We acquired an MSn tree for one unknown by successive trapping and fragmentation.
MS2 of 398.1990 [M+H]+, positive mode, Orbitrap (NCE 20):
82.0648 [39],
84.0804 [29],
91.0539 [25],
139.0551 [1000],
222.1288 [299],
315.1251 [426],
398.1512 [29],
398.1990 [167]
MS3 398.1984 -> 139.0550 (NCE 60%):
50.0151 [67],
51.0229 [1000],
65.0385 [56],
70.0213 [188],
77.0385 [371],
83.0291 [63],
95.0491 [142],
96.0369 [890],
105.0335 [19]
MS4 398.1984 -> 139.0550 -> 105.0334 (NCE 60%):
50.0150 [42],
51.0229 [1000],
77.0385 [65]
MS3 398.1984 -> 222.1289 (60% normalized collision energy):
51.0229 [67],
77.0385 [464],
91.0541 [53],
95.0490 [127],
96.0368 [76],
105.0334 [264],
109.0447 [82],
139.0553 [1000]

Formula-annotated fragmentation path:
C21H25FN5O2+ -(C13H17N5O)-> C8H8FO+ -(CH3F)-> C7H5O+
C21H25FN5O2+ -(C8H8N4O)-> C13H17FNO+
Formula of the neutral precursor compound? C21H24FN5O2
Annotation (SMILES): c1(F)cc(CN2CCC(Oc3ncc(-c4cnn(C)c4)cn3)CC2)ccc1OC
